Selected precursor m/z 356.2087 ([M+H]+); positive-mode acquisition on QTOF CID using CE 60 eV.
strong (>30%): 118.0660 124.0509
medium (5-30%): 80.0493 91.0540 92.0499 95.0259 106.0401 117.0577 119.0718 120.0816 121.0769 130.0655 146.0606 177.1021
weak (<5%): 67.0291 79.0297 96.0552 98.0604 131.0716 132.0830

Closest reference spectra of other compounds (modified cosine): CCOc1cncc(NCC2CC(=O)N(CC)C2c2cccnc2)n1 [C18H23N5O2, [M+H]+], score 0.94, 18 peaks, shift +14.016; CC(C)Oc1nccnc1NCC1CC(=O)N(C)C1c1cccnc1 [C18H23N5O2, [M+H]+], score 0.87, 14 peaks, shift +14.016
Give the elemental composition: C19H25N5O2
Annotate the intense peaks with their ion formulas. 146.0606 C9H8NO+; 130.0655 C9H8N+; 124.0509 C5H6N3O+; 118.0660 C8H8N+; 117.0577 C8H7N+
Molecular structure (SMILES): CC(C)COc1cncc(NCC2CC(=O)N(C)C2c2cccnc2)n1
